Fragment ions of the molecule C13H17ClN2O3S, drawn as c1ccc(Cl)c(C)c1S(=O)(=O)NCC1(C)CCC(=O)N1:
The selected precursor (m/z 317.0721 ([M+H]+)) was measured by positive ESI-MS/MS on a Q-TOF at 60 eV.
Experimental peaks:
strong (>30%): 89.039 125.016
medium (5-30%): 70.065 84.080 90.046 99.000
weak (<5%): 67.054 72.984 96.045 98.061
